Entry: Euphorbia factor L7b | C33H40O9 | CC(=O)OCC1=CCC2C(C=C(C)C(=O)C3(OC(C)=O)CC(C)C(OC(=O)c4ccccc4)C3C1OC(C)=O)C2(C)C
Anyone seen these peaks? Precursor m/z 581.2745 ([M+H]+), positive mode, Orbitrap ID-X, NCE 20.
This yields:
MODERATE (5-30%) | 105.0333 [C7H5O+]	209.1326	211.1119	223.1117	223.1481	237.1275	237.1636	269.1901	297.1850	339.1955 [C22H27O3+]
MAJOR (above 30% of base peak) | 251.1794	279.1746
